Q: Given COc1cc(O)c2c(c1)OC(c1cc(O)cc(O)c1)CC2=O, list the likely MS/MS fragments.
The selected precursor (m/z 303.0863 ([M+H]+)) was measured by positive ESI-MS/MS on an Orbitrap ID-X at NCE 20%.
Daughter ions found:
163.039 | 999 C9H7O3+ / 167.034 | 655 C8H7O4+ / 185.045 | 228 / 187.039 | 48 / 193.050 | 78 C10H9O4+ / 303.087 | 785 C16H15O6+
